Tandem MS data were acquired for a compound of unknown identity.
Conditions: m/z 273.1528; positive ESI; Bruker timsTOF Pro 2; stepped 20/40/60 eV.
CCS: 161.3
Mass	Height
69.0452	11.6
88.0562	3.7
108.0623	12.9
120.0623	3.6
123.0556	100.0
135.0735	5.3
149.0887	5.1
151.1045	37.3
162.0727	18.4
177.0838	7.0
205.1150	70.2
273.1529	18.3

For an [M+H]+ ion, the uncharged species has mass 273.1528 - 1.0073 = 272.1455 Da.
Candidates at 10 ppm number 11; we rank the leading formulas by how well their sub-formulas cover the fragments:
C12H18F2N4O +2.4 ppm, 100%
C9H19F3N4O2 -1.8 ppm, 25%
C10H23F2N2O2P -3.7 ppm, 25%
C9H22F2N4OS -10.0 ppm, 25%
Final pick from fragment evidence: C12H18F2N4O, at +2.4 ppm, RDBE 5.
The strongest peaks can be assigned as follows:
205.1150 C9H15F2N2O+, loss of C3H4N2
162.0727 C7H10F2NO+, loss of C5H9N3
151.1045 C6H13F2N2+, loss of C6H6N2O
123.0556 C6H7N2O+, loss of C6H12F2N2
108.0623 C4H8F2N+, loss of C8H11N3O
Matched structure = 1-[4-(2,2-difluoroethyl)piperazin-1-yl]-3-(1H-pyrazol-1-yl)propan-1-one, C12H18F2N4O, FC(F)CN1CCN(C(=O)CCn2cccn2)CC1
